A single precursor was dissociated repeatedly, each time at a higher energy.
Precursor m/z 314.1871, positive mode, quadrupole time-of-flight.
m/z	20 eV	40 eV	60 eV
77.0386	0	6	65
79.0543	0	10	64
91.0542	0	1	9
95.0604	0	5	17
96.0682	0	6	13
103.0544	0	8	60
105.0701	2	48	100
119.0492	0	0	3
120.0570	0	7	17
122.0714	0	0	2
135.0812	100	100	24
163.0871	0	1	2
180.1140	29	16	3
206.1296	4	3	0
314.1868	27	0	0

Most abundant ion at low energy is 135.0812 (C9H11O+); at high energy it is 105.0701 (C8H9+).
Note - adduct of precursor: [M+H]+. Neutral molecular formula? C18H23N3O2. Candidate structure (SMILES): c1ccc(C(C)Nc2ccc(N3CCOCC3)cn2)c(OC)c1.
